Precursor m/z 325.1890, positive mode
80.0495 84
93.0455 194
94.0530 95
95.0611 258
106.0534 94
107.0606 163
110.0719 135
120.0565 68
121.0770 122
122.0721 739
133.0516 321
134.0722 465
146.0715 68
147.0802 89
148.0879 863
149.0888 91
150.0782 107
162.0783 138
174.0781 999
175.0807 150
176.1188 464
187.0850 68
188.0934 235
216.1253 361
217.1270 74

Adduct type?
[M+H]+
Possible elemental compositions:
C14H29ClN2O4 (+0.4 ppm), C16H20N8 (+1.9 ppm), C15H27F3N2S (-9.2 ppm); 27 CHNOPSFCl formulas within 10 ppm
Assigned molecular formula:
C16H20N8
What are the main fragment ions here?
174.0781 C8H8N5+, 148.0879 C8H10N3+, 122.0721 C6H8N3+
Elucidated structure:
Cc1ccc(N2CCCC(Nc3ncnc4c3cnn4C)C2)nn1
Proper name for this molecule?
N-{1-methyl-1H-pyrazolo[3,4-d]pyrimidin-4-yl}-1-(6-methylpyridazin-3-yl)piperidin-3-amine
Instrument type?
Bruker timsTOF Pro 2
Collision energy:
60 eV
Collision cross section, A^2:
175.4
